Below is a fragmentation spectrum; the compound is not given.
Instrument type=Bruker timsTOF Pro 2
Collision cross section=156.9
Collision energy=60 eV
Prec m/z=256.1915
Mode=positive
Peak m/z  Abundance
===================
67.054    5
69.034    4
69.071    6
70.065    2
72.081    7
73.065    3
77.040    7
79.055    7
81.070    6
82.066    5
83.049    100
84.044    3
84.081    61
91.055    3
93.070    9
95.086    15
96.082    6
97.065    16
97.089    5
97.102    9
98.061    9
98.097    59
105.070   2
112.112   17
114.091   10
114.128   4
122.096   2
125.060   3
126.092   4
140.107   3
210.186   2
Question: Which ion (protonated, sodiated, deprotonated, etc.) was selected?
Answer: [M+H]+
Question: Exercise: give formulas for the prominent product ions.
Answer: 112.112 C7H14N+, 98.097 C6H12N+, 97.065 C6H9O+, 84.081 C5H10N+, 83.049 C5H7O+
Question: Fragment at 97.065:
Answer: C6H9O+
Question: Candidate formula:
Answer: C14H25NO3
Question: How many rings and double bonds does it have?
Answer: 3
Question: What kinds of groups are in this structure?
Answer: carboxylic acid, amide, pyrrolidine
Question: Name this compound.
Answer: 3,3-dimethyl-5-oxo-5-[2-(propan-2-yl)pyrrolidin-1-yl]pentanoic acid
Question: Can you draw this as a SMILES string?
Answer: CC(C)C1CCCN1C(=O)CC(C)(C)CC(=O)O
